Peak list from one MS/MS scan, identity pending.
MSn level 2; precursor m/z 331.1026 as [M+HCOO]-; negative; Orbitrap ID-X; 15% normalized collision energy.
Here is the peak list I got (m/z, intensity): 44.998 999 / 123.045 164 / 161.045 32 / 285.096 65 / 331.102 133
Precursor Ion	C14H19O9-
Formula	C13H18O7
Rdbe	5
Class	Carbohydrates and carbohydrate conjugates
Smiles	OCc1ccc(OC2OC(CO)C(O)C(O)C2O)cc1
Name	Gastrodin
